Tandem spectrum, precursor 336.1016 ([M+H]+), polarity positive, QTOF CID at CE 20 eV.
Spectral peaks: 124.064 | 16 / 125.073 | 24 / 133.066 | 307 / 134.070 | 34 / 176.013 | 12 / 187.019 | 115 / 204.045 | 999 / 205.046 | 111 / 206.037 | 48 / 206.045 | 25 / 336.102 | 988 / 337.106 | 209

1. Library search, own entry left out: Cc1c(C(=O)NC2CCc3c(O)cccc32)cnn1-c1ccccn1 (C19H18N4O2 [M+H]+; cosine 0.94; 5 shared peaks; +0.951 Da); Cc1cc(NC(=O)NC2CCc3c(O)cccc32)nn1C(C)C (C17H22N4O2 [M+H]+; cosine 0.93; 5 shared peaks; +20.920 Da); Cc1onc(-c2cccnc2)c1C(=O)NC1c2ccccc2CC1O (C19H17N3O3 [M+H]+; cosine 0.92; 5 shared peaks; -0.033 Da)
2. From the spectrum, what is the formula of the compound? C15H17N3O4S
3. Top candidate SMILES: O=S(=O)(NC1CCc2c(O)cccc21)c1cnn2c1OCCC2
